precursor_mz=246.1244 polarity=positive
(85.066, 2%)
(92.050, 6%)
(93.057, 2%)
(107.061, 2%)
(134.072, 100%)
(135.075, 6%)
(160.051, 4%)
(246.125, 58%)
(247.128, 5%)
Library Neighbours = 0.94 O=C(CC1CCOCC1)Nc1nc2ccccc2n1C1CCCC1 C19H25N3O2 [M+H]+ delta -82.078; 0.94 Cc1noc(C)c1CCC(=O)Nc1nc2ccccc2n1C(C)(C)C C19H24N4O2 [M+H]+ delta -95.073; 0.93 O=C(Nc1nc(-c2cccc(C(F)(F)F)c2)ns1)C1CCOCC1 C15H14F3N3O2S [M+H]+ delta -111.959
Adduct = [M+H]+
Formula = C13H15N3O2
Smiles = O=C(Nc1nc2ccccc2[nH]1)C1CCOCC1
Name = N-(1H-1,3-benzodiazol-2-yl)oxane-4-carboxamide
Instrument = Bruker timsTOF Pro 2
Collision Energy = 20/40/60 eV combined
Ccs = 157.2
